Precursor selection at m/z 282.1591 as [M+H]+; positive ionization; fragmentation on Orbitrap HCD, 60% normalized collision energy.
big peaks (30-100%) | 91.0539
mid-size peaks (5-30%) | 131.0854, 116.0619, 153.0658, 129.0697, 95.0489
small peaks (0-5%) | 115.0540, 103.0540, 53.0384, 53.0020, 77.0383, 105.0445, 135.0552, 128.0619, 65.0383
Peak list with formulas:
131.0854 C10H11+; 129.0697 C10H9+; 116.0619 C9H8+; 115.0540 C9H7+; 103.0540 C8H7+; 91.0539 C7H7+
Propose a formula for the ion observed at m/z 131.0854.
C10H11+
Structurally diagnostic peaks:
91.0539 = benzyl/tropylium, 77.0383 = phenyl
Assigned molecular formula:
C17H19N3O
Unsaturation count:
10
Which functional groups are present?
amide; benzene ring; pyrazole
Top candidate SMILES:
O=C(NC(c1ccccc1)C1CC1)c1cc(C2CC2)[nH]n1
